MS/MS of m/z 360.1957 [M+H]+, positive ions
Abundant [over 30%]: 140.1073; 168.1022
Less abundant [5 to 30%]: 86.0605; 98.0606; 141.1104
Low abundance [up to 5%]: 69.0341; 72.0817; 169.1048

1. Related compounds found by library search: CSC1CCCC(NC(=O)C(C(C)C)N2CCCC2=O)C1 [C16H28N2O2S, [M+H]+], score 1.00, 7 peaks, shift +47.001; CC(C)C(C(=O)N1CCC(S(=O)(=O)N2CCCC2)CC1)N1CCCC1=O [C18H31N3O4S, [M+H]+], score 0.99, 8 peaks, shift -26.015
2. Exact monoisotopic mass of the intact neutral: 359.1879
3. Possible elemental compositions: C16H27ClFN5O (-1.1 ppm), C16H29N3O4S (+1.5 ppm), C17H30NO5P (+6.3 ppm); 49 CHNOPSFCl formulas within 10 ppm
4. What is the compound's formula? C16H29N3O4S
5. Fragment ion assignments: 168.1022 C9H14NO2+, 140.1073 C8H14NO+, 86.0605 C4H8NO+
6. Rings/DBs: 4
7. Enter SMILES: CC(C)C(C(=O)N(C)C1CCN(S(C)(=O)=O)CC1)N1CCCC1=O
8. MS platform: Bruker timsTOF Pro 2
9. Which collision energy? stepped 20/40/60 eV
10. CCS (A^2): 187.1
